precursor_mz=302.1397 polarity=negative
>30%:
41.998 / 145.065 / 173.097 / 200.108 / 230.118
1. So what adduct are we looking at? [M-H]-
2. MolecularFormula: C17H21NO4
3. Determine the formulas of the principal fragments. 230.118 C14H16NO2-, 200.108 C13H14NO-, 145.065 C10H9O-, 41.998 CNO-
4. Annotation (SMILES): O=C(NC1(C(=O)O)CCOCC1)c1ccc(C2CCC2)cc1
5. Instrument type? Orbitrap ID-X
6. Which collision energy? 60% (normalized)
